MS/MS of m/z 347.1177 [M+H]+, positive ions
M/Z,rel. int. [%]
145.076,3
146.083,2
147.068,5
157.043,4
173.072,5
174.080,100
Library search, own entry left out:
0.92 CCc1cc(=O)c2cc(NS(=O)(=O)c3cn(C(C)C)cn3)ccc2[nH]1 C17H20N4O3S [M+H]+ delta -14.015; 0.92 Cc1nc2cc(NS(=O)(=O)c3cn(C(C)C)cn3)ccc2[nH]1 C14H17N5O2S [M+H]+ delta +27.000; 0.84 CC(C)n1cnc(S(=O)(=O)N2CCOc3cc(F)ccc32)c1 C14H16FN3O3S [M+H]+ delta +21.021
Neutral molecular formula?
C16H18N4O3S
Assign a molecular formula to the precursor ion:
C16H19N4O3S+
Which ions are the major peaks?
174.080 C10H10N2O+; 173.072 C10H9N2O+; 157.043 C6H9N2OS+; 145.076 C9H9N2+
What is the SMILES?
Cc1cc2cc(NS(=O)(=O)c3cn(C(C)C)cn3)ccc2[nH]c1=O
Instrument:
Bruker timsTOF Pro 2
Which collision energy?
40 eV
Collision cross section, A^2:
187.9
